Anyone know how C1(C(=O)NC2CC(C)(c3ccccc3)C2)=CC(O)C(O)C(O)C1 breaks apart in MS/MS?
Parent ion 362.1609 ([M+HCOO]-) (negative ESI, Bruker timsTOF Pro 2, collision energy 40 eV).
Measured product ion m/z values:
162.055 = 999
280.136 = 635
111.046 = 442
81.034 = 273
242.117 = 223
124.040 = 103
270.152 = 91
163.053 = 67
83.050 = 62
136.038 = 42
215.127 = 39
Ion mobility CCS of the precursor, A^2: 190.7
